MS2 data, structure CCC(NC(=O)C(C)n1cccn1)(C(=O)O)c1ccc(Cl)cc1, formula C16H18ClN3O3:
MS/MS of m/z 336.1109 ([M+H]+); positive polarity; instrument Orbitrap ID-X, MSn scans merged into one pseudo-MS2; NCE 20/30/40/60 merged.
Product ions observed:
mz,intensity
68.049,153
69.045,224
95.049,281
95.060,999
113.015,201
125.015,114
139.031,154
140.082,455
141.010,286
168.057,112
194.073,133
290.105,613
